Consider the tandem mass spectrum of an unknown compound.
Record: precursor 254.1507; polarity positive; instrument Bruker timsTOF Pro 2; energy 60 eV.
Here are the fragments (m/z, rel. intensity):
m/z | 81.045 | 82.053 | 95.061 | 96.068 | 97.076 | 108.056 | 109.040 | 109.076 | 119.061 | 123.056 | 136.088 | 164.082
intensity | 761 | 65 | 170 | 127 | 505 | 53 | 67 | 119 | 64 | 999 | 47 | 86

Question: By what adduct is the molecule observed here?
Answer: [M+H]+
Question: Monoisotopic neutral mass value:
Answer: 253.1426
Question: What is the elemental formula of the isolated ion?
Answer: C12H20N3O3+
Question: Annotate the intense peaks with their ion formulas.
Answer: 164.082 C8H10N3O+; 123.056 C6H7N2O+; 109.040 C5H5N2O+; 97.076 C5H9N2+; 96.068 C5H8N2+; 95.061 C5H7N2+; 82.053 C4H6N2+; 81.045 C4H5N2+
Question: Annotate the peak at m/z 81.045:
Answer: C4H5N2+
Question: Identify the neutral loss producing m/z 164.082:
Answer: C4H10O2
Question: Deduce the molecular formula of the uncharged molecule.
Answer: C12H19N3O3
Question: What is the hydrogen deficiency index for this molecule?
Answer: 5
Question: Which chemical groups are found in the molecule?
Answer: carboxylic acid, amide, pyrazole
Question: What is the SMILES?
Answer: CCCCC(NC(=O)c1cc(C)nn1C)C(=O)O
